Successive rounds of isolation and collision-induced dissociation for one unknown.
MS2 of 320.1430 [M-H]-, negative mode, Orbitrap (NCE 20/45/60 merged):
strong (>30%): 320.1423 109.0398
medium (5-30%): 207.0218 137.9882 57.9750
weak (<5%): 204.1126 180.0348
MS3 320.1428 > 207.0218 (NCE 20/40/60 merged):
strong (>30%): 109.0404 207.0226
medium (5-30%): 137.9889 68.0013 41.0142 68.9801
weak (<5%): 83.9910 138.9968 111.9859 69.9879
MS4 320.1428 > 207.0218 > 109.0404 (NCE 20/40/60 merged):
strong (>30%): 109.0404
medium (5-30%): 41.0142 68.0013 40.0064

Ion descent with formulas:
C16H22N3O2S- -(C7H15N)-> C9H7N2O2S-
Give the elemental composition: C16H23N3O2S. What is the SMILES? C1CCN(C(=O)Cc2csc(NC(=O)C3CC3)n2)C(CC)C1.
